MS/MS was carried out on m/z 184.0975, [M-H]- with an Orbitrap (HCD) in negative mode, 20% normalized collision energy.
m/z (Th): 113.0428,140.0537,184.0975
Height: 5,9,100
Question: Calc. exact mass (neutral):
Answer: 185.1052
Question: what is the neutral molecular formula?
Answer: C9H15NO3
